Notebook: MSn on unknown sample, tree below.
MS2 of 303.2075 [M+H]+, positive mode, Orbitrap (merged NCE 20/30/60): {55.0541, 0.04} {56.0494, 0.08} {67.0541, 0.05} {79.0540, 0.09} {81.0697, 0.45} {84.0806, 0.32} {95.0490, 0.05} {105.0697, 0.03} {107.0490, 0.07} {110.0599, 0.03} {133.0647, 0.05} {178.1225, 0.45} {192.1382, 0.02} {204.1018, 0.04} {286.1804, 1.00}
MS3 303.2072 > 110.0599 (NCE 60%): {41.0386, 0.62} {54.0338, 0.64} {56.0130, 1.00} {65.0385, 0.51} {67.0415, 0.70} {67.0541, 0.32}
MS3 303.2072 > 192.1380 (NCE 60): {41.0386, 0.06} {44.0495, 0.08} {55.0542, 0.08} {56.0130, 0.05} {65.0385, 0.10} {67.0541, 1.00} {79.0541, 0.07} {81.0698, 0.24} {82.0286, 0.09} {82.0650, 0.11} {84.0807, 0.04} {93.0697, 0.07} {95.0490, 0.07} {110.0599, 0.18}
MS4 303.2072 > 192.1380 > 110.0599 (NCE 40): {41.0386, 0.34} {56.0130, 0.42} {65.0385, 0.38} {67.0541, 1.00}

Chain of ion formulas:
C18H27N2O2+ -(C12H19NO)-> C6H8NO+
C18H27N2O2+ -(C6H9NO)-> C12H18NO+ -(C6H10)-> C6H8NO+
1. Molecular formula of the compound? C18H26N2O2
2. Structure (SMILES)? NC1CCC(C(=O)N2CCC(Oc3ccccc3)CC2)CC1
